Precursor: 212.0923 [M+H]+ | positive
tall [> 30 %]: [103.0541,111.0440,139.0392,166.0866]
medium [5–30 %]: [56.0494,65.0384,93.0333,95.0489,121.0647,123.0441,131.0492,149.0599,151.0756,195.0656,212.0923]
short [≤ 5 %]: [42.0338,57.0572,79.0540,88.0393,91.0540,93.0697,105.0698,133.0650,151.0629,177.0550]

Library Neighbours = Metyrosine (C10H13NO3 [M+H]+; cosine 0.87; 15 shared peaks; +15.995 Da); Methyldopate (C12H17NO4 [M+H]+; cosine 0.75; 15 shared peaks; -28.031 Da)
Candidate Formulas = C10H13NO4 (+2.7 ppm), C7H14FNO5 (-2.7 ppm), C11H9N5 (-3.7 ppm), C8H15F2NOS (+3.7 ppm)
Formula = C10H13NO4
Rdbe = 5
Class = Phenylpropanoic acids
Smiles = CC(N)(Cc1ccc(O)c(O)c1)C(=O)O
Name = methyldopa
Instrument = Orbitrap ID-X
Collision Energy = merged NCE 20/30/60
